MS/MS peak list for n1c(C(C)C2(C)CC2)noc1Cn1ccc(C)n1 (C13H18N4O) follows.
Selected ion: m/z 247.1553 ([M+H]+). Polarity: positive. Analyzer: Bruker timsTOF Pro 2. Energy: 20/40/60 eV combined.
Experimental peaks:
+++ > 30 %: 95.0614 | ++ 5–30 %: 83.0864 / 108.0817 / 123.0562 / 125.1081 / 137.1086 / 165.0780 / 247.1563 | + ≤ 5 %: 96.0816 / 123.0926
